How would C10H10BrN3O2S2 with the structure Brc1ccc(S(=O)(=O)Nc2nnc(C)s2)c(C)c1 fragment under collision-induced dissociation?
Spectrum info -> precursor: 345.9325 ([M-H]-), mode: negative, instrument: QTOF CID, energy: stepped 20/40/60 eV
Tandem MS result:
strong (>30%): 272.9343 345.9328
medium (5-30%): 78.9193 168.9654 232.9277
weak (<5%): 208.9693 273.9429
